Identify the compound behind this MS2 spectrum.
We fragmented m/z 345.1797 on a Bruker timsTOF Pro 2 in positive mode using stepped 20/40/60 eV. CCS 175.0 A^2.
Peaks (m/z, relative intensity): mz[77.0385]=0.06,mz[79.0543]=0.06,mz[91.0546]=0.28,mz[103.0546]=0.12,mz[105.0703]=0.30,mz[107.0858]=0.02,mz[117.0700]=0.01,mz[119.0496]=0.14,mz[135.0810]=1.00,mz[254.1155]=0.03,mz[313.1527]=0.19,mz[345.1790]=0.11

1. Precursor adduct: [M+H]+
2. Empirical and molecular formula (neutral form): C17H23F3N2O2
3. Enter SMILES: COCc1ccc(CN2CC(NC(C)=O)CCC2C(F)(F)F)cc1
